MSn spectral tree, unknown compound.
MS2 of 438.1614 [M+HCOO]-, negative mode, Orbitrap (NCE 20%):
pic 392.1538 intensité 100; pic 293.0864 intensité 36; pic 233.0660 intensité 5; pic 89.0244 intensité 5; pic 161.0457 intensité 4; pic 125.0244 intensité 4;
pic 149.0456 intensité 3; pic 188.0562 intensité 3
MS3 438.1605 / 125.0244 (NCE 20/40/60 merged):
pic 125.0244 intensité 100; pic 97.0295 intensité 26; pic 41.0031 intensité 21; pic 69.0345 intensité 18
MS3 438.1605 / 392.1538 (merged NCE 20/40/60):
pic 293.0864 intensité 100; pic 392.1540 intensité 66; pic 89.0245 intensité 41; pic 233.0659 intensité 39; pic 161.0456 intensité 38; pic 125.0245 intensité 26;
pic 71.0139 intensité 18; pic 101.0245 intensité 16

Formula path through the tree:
C17H28NO12-, minus C11H23NO9 gives C6H5O3-
C17H28NO12-, minus CH2O2 gives C16H26NO10-
1. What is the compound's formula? C16H27NO10
2. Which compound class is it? Organic oxygen compounds > Organooxygen compounds > Carbohydrates and carbohydrate conjugates
3. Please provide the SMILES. CC(C)C(C#N)OC1OC(COC2OCC(O)(CO)C2O)C(O)C(O)C1O
